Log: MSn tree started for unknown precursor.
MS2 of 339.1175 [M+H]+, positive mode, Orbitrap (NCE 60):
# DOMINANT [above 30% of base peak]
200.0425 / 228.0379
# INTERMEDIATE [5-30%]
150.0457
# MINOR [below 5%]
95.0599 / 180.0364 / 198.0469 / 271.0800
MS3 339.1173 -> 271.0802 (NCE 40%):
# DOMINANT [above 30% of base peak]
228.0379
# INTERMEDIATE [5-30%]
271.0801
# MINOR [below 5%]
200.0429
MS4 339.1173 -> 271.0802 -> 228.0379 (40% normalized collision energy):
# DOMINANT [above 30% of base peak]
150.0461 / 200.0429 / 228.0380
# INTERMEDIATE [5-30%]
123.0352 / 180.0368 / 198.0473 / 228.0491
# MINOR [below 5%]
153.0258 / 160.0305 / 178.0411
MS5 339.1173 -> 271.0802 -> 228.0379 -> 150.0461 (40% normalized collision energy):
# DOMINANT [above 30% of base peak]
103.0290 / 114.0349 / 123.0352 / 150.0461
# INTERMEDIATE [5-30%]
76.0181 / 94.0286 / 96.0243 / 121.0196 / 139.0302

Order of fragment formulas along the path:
C14H14F3N6O+ -(C3H4N2)-> C11H10F3N4O+ -(C2H5N)-> C9H5F3N3O+
Formula: C14H13F3N6O
Smiles: Cn1nc(C(F)(F)F)c2cc(C(=O)NCCn3cccn3)cnc21
